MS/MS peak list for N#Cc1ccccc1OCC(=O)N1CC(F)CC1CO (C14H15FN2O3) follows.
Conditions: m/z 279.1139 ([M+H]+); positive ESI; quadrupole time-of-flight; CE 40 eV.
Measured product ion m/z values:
{"mz": [77.0388, 80.0497, 82.0654, 94.0653, 100.0559, 101.0638, 102.0344, 102.0717, 104.0500, 114.0718, 115.0795, 120.0451, 130.0409, 130.0667, 132.0447, 143.0746], "intensity": [18, 13, 25, 13, 10, 26, 58, 53, 49, 44, 11, 12, 15, 19, 100, 44], "annotation": ["C6H5+", "C5H6N+", "C5H8N+", "C6H8N+", "C5H7FN+", "C5H8FN+", "C7H4N+", "C5H9FN+", "C7H6N+", "C6H9FN+", "C6H10FN+", "C4H7FNO2+", "", "C6H9FNO+", "C8H6NO+", "C7H10FNO+"]}
